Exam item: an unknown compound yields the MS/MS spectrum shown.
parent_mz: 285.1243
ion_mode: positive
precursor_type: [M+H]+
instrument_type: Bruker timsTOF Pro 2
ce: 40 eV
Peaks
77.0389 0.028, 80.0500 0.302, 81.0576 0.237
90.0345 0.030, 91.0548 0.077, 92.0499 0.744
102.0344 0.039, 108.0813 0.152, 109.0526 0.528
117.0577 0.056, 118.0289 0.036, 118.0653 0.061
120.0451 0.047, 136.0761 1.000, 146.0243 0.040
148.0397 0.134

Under [M+H]+, neutral M equals 285.1243 - 1.0073 = 284.1170 Da.
31 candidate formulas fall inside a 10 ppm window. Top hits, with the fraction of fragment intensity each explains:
C16H16N2O3 +3.3 ppm, 100%
C11H17ClN6O +6.3 ppm, 100%
C10H17N6O2P +6.9 ppm, 100%
Tied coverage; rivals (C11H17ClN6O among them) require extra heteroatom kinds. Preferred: C16H16N2O3, +3.3 ppm, RDBE 10.
So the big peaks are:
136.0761 C8H10NO+, loss of C8H7NO2
109.0526 C6H7NO+, loss of C10H10NO2
92.0499 C6H6N+, loss of C10H11NO3
81.0576 C5H7N+, loss of C11H10NO3
80.0500 C5H6N+, loss of C11H11NO3
Parts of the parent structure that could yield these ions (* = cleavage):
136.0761 *CCn1ccc(C)cc1=O
109.0526 *n1ccc(C)cc1=O
Assigned: 3-methoxy-4-[2-(4-methyl-2-oxo-1,2-dihydropyridin-1-yl)ethoxy]benzonitrile / C16H16N2O3 / COc1cc(C#N)ccc1OCCn1ccc(C)cc1=O
